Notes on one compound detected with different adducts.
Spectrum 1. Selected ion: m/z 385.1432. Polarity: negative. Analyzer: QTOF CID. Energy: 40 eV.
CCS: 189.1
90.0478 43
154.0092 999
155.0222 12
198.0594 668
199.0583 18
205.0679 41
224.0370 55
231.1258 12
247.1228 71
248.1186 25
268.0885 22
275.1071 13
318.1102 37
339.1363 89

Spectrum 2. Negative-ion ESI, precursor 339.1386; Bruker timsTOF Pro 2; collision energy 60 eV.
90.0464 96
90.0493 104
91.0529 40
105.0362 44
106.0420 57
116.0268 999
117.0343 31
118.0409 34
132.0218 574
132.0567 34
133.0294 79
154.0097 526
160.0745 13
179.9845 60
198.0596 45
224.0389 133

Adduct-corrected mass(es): 340.1450 from 385.1432 as [M+HCOO]-, 340.1459 from 339.1386 as [M-H]-.
Question: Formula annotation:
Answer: C16H24N2O4S
Question: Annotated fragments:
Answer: from the [M-H]- precursor, 224.0389 C10H10NO3S-, 154.0097 C7H6O2S-, 116.0268 C8H4O-, 106.0420 C7H6O-, 90.0464 C7H6-
Question: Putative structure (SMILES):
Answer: COCC1CCC1NC(=O)Cc1ccc(S(=O)(=O)N(C)C)cc1
